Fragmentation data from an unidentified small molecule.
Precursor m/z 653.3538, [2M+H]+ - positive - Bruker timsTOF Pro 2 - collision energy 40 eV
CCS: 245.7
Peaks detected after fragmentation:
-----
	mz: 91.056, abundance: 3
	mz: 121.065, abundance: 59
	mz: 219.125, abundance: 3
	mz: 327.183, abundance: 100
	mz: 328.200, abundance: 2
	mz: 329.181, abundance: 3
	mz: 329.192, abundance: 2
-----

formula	C18H22N4O2
smiles	COc1ccccc1CN(C)C(=O)c1ccc(N2CCCC2)nn1
